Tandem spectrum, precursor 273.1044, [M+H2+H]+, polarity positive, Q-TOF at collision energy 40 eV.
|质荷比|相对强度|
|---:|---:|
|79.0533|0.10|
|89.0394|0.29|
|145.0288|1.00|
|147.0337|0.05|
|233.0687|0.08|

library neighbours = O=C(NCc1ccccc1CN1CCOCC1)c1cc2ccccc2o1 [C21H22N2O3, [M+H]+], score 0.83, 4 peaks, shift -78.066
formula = C15H11FN2O2
fragments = 145.0288 C9H5O2+
groups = amide; benzene ring; pyridine; furan; aryl fluoride
smiles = O=C(NCc1ncccc1F)c1coc2ccccc12
name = N-[(3-fluoropyridin-2-yl)methyl]-1-benzofuran-3-carboxamide
